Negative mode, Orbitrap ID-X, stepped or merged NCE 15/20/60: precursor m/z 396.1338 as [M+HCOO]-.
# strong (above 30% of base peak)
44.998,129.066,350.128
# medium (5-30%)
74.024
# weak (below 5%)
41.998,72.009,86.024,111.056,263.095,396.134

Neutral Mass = 351.1350
Precursor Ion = C18H23ClN3O5-
Fragments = 350.128 C17H21ClN3O3-; 129.066 C5H9N2O2-; 86.024 C3H4NO2-; 74.024 C2H4NO2-; 41.998 CNO-
Neutral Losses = CH2O2 (formic acid from the adduct) to 350.128
Diagnostic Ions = 41.998 = cyanate
Formula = C17H22ClN3O3
Rdbe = 8
Groups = amide, urea, benzene ring, morpholine, aryl chloride
Smiles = NC(=O)C1CN(C(=O)NCC2(c3ccc(Cl)cc3)CCC2)CCO1
